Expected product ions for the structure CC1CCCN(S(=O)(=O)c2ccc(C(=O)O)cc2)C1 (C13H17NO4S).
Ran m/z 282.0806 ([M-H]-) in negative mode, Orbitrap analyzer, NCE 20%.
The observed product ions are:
Strong [above 30% of base peak] at m/z 141.0008 238.0896 282.0793.
Medium [5-30%] at m/z 64.9697 162.0586.
